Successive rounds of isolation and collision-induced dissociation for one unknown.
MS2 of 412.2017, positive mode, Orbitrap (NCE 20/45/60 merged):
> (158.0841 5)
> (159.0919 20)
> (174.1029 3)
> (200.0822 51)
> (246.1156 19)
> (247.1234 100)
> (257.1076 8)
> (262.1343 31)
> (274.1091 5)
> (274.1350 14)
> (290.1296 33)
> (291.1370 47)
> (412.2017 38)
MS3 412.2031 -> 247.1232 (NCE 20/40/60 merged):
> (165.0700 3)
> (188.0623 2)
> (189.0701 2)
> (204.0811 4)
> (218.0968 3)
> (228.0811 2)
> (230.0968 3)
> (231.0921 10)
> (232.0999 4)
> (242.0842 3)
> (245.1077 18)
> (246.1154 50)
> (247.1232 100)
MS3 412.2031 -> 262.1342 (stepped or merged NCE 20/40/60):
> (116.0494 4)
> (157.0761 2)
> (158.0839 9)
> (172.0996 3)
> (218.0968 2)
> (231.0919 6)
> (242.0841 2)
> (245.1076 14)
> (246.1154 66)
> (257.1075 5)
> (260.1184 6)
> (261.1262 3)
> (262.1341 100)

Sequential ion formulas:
C26H26N3O2+ -(C9H11NO2)-> C17H15N2+
C26H26N3O2+ -(C9H10O2)-> C17H16N3+
Adduct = [M+H]+
Formula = C26H25N3O2
Class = Organoheterocyclic compounds > Quinolines and derivatives > Aminoquinolines and derivatives
Smiles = c1(C(=O)Nc2ccc3nc(C)cc(N)c3c2)ccccc1COc1ccc(CC)cc1
